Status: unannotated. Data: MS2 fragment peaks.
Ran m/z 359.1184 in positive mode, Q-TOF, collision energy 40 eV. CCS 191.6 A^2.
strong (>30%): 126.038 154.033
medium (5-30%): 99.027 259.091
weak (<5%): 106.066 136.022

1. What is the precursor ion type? [M+H]+
2. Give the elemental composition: C17H18N4O3S
3. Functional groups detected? amide, imide, urea, benzene ring, thiazole
4. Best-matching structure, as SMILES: N1(Cc2ccc(NC(=O)c3ncsc3C(C)C)cc2)C(=O)CNC1=O
